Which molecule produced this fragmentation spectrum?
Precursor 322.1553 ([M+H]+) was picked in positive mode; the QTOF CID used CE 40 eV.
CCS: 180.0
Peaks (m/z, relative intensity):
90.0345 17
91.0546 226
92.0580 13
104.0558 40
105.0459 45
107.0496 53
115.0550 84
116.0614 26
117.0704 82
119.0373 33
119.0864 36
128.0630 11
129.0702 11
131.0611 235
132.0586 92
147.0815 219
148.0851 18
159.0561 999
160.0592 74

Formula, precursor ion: C19H20N3O2+. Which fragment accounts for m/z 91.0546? C7H7+. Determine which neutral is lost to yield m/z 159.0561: C10H13NO. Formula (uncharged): C19H19N3O2. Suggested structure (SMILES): COc1ccc(C2(NC(=O)c3nc(C)n4ccccc34)CC2)cc1.
